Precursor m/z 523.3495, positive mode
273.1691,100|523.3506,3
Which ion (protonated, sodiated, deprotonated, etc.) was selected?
[2M+Na]+
What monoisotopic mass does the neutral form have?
250.1794
Chemical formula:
C13H22N4O
MS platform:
Bruker timsTOF Pro 2
CE:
20 eV
Collision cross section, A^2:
236.5
